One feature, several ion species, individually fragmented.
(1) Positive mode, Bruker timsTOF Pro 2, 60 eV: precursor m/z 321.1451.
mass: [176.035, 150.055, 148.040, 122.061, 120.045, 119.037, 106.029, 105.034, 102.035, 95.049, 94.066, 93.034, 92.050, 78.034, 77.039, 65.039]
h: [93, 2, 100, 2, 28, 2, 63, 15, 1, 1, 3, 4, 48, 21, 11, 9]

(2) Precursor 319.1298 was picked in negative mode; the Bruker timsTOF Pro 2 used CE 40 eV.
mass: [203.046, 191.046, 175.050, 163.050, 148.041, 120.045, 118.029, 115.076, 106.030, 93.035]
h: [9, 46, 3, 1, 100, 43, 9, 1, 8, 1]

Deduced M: 320.1378 from 321.1451 as [M+H]+, 320.1371 from 319.1298 as [M-H]-.
Formula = C16H20N2O5
Fragments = from the [M+H]+ precursor, 176.035 C9H6NO3+; 148.040 C8H6NO2+; 120.045 C7H6NO+; 106.029 C6H4NO+; 92.050 C6H6N+
Smiles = CCC(CC)(CNC(=O)c1ccc2c(c1)OCC(=O)N2)C(=O)O
